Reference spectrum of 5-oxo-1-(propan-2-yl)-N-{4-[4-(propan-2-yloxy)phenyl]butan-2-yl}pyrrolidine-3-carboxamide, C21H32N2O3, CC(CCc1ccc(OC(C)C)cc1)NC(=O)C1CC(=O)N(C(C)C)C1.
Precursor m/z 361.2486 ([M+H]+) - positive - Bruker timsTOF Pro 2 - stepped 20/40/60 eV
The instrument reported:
ABUNDANT (> 30 %): 107.049 [C7H7O+], 319.202 [C18H27N2O3+], 361.249 [C21H33N2O3+] | LESS ABUNDANT (5–30 %): 72.081 [C4H10N+], 129.066 [C5H9N2O2+], 149.096 [C10H13O+], 248.128 [C14H18NO3+], 277.154 [C15H21N2O3+]
